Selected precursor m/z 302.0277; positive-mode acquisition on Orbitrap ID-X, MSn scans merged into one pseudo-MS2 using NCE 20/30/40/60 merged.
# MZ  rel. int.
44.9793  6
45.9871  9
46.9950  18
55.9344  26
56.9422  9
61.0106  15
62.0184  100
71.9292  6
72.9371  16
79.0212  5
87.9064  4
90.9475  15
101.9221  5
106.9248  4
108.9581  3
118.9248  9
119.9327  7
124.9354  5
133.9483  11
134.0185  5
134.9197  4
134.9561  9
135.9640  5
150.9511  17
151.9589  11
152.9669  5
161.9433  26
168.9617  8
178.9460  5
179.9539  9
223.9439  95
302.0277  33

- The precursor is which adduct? [M]+
- Predicted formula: C15H11ClN2OS
- Class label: Aniline and substituted anilines
- Notes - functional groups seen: phenol, aniline nitrogen, benzene ring, thiazole, aryl chloride
- Molecule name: SKI II
- Structure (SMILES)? Oc1ccc(Nc2nc(-c3ccc(Cl)cc3)cs2)cc1
